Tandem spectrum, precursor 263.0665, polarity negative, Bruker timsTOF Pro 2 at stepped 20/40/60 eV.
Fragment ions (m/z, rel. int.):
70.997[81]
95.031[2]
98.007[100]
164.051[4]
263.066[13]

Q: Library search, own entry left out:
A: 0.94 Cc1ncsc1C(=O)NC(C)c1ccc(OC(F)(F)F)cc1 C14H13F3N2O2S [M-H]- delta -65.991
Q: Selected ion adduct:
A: [M-H]-
Q: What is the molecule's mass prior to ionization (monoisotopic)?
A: 264.0733
Q: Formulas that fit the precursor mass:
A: C7H13ClN6O3 (0.0 ppm), C13H13FN2OS (+1.9 ppm), C13H16N2S2 (-6.5 ppm); 31 CHNOPSFCl formulas within 10 ppm
Q: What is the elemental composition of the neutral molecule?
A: C13H13FN2OS
Q: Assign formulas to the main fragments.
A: 164.051 C9H7FNO-, 98.007 C4H4NS-
Q: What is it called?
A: N-[1-(4-fluorophenyl)ethyl]-4-methyl-1,3-thiazole-5-carboxamide
Q: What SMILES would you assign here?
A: Cc1ncsc1C(=O)NC(C)c1ccc(F)cc1
